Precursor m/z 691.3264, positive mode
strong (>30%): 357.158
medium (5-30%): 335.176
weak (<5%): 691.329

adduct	[2M+Na]+
formula	C21H22N2O2
precursor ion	C42H44N4NaO4+
fragments	357.158 C21H22N2NaO2+
instrument	Bruker timsTOF Pro 2
collision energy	20 eV
ccs	245.1
